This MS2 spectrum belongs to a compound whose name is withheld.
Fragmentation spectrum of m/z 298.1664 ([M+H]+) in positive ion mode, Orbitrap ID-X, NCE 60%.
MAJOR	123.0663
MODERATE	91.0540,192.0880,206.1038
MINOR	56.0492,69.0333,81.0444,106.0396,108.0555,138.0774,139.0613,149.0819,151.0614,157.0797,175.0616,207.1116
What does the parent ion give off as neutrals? C7H8 (toluene) to 206.1038
Top-ranked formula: C16H19N5O
Structure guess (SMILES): Cn1ncc(-c2noc(C(C)(C)Cc3ccccc3)n2)c1N
